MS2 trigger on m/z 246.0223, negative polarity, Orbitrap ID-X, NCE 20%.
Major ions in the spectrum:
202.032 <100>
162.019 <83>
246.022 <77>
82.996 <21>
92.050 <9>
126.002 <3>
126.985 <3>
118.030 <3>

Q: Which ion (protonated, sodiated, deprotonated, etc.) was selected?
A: [M-H]-
Q: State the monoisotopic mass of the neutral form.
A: 247.0303
Q: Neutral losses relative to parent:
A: CO2 (carbon dioxide) to 202.032
Q: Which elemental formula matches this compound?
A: C12H9NO3S
Q: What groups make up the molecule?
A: carboxylic acid, amide, benzene ring, thiophene
Q: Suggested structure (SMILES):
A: O=C(O)c1cccc(NC(=O)c2cccs2)c1
